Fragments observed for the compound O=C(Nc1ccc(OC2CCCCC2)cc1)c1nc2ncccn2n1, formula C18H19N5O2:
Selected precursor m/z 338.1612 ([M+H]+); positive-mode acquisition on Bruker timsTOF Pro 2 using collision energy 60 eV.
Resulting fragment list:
intense, > 30 %: 79.030 108.045 [C6H6NO+] 109.053 121.051 [C5H5N4+] 147.031 [C6H3N4O+] 238.073 [C12H8N5O+]
moderate, 5–30 %: 80.050 [C5H6N+] 81.034 92.025 93.034 [C6H5O+] 146.047 [C6H4N5+] 186.067
